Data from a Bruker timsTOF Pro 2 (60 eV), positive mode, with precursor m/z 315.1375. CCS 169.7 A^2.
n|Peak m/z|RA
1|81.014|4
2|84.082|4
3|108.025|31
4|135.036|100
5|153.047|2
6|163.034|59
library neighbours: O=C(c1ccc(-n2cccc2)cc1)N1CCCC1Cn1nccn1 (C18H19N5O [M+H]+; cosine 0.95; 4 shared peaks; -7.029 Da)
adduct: [M+H]+
candidate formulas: C14H19F5O2 (-0.9 ppm), C22H18O2 (-1.5 ppm), C12H24FO6P (+2.5 ppm), C15H15FN6O (+3.5 ppm), C12H21F3N2O2S (+8.4 ppm); 48 CHNOPSFCl formulas within 10 ppm
formula: C15H15FN6O
fragments: 135.036 C7H4FN2+, 84.082 C5H10N+
smiles: N1(C(=O)c2cc(F)cc3[nH]cnc23)CCCCC1c1nc[nH]n1
